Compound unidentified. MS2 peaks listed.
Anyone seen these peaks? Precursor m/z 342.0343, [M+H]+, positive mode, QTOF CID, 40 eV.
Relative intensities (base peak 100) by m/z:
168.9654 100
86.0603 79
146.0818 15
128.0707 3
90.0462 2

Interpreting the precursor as [M+H]+ gives M = 342.0343 - 1.0073, i.e. 341.0270 Da.
Elemental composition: C14H16BrNO4, +2.2 ppm, RDBE 7.
MS2 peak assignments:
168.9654 C7H6Br+, loss of C7H11NO4
146.0818 C6H12NO3+, loss of C8H5BrO
128.0707 C6H10NO2+, loss of C8H7BrO2
86.0603 C4H8NO+, loss of C10H9BrO3
Matched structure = 2-{4-[2-(4-bromophenyl)acetyl]morpholin-3-yl}acetic acid, C14H16BrNO4, O=C(O)CC1COCCN1C(=O)Cc1ccc(Br)cc1
A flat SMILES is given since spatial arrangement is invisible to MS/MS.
